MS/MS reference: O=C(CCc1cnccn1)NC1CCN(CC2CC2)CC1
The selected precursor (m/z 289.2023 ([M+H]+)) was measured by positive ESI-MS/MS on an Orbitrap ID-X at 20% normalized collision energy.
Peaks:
MZ  rel. int. %  assignment
289.202  100  C16H25N4O+
135.055  31  C7H7N2O+
138.127  8  C9H16N+
84.080  3  C5H10N+
235.155  2  C12H19N4O+
